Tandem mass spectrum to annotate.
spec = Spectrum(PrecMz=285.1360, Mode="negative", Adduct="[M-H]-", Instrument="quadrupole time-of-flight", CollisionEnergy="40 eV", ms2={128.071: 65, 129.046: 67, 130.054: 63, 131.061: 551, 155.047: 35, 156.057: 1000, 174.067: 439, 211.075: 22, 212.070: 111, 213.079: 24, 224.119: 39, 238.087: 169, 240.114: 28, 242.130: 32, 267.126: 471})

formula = C15H18N4O2
smiles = n1[nH]cc2cc(C)cc(C(=O)N3CCCCC3C(N)=O)c12
